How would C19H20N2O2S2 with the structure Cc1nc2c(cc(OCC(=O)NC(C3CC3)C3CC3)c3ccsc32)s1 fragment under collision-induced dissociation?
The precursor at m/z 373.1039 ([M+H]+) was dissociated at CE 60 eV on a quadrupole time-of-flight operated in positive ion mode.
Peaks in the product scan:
above 30% of base peak: 222.0049 [C10H8NOS2+] / 220.9974 [C10H7NOS2+] / 180.9782 / 151.9757 | 5-30%: 219.9896 [C10H6NOS2+] / 191.9945 [C9H6NS2+] / 152.9831 / 137.0066
Ion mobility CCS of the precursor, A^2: 192.6
